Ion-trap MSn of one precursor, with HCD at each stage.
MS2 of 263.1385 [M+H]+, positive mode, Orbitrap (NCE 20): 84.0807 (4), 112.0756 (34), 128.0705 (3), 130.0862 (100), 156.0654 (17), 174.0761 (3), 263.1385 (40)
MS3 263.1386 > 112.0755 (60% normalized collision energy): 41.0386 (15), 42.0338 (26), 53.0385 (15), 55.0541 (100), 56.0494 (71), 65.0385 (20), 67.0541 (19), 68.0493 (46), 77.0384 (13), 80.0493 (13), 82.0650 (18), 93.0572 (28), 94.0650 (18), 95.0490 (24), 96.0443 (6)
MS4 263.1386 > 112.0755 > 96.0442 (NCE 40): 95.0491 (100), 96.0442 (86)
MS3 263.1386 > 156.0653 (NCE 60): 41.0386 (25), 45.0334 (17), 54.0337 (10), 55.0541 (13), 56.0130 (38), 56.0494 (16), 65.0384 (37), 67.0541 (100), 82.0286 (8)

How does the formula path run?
C14H19N2O3+ -(C8H9NO2)-> C6H10NO+ -(CH4)-> C5H6NO+
C14H19N2O3+ -(C7H9N)-> C7H10NO3+
1. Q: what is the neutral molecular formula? C14H18N2O3
2. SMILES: Cc1cccc(NC(=O)N2CCC(C(=O)O)CC2)c1
